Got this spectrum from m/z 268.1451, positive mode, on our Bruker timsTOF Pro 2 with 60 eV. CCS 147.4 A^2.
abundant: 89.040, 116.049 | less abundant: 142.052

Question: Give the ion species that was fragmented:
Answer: [M+H]+
Question: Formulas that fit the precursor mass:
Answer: C16H17N3O (+2.5 ppm), C14H22NO2P (-3.7 ppm), C12H23ClFNO2 (-8.7 ppm); 11 CHNOPSFCl formulas within 10 ppm
Question: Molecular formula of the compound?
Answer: C16H17N3O
Question: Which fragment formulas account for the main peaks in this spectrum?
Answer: 142.052 C9H6N2+, 89.040 C7H5+
Question: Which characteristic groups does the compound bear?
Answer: amide, benzene ring, pyrrolidine, pyrazole
Question: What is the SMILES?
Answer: O=C(c1ccccc1-n1cccn1)N1C2CCC1CC2
